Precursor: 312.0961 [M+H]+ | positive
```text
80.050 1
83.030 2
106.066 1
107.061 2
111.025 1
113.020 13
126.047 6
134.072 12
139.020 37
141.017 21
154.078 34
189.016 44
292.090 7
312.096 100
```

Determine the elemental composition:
C14H12F3N3O2
Fragmentation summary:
292.090 C14H12F2N3O2+, 189.016 C8H4F3O2+, 139.020 C7H4FO2+
Structure, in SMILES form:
O=C(c1c(F)cccc1OC(F)F)N1CCCc2n[nH]cc21
Which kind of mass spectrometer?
Bruker timsTOF Pro 2
Which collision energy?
stepped 20/40/60 eV
Collision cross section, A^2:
168.6
